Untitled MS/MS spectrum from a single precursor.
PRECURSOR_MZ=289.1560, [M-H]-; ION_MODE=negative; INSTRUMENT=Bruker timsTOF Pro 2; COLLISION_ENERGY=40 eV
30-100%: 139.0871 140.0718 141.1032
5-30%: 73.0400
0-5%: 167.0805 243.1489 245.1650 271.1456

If [M-H]- is correct, the neutral compound is 289.1560 + 1.0073 = 290.1633 Da.
Considering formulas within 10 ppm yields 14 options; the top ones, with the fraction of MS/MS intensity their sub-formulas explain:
C16H22N2O3 +0.8 ppm, 100%
C9H22N8OS -1.6 ppm, 97%
C13H23FN2O4 -3.1 ppm, 100%
C10H23N6O2P +4.4 ppm, 100%
C9H19FN8O2 +6.1 ppm, 100%
Rather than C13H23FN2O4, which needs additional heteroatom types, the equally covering C16H22N2O3 is selected (+0.8 ppm, RDBE 7).
Formulas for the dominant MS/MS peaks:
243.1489 C15H19N2O-, loss of formic acid (or H2O + CO) (CH2O2)
141.1032 C7H13N2O-, loss of C9H8O2
140.0718 C7H10NO2-, loss of C9H11NO
139.0871 C7H11N2O-, loss of C9H10O2
73.0400 C2H5N2O-, loss of C14H16O2
Bond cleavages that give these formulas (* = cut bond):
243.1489 *C1(C)CCCN1CC(=O)NCc1ccccc1C
141.1032 *NC(=O)CN1CCCC1(*)C
140.0718 *CN1CCCC1(C)C(=O)O
139.0871 *NC(=O)CN1CCCC1(*)C
The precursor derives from 2-methyl-1-({[(2-methylphenyl)methyl]carbamoyl}methyl)pyrrolidine-2-carboxylic acid (C16H22N2O3), SMILES Cc1ccccc1CNC(=O)CN1CCCC1(C)C(=O)O.
